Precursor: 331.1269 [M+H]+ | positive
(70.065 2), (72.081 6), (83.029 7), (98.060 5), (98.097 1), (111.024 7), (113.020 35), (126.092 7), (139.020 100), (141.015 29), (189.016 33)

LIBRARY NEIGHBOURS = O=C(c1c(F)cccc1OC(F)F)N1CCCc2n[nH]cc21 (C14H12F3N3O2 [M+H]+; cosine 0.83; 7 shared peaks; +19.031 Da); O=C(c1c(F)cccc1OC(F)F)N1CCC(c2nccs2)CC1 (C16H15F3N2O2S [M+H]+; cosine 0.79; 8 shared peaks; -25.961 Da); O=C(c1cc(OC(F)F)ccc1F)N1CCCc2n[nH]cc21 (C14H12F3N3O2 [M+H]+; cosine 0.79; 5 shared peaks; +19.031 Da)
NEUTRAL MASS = 330.1191
FORMULA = C15H17F3N2O3
SMILES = C1CCN(C(=O)CCNC(=O)c2ccc(F)cc2OC(F)F)C1
NAME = 2-(difluoromethoxy)-4-fluoro-N-[3-oxo-3-(pyrrolidin-1-yl)propyl]benzamide
INSTRUMENT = Bruker timsTOF Pro 2
COLLISION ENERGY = 60 eV
CCS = 172.3
